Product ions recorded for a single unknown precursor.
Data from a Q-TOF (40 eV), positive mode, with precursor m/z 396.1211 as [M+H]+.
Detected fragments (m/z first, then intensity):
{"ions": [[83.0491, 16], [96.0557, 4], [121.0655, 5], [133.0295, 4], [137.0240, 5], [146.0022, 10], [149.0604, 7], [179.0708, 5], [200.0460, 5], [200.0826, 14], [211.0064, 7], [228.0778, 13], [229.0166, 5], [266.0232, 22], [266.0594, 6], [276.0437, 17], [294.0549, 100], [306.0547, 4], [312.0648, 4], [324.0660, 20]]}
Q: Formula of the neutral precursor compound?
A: C17H21N3O6S
Q: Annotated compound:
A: 2-ethoxy-5-{[1-(oxan-4-yl)-1H-pyrazol-3-yl]sulfamoyl}benzoic acid
Q: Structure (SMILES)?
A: CCOc1ccc(S(=O)(=O)Nc2ccn(C3CCOCC3)n2)cc1C(=O)O
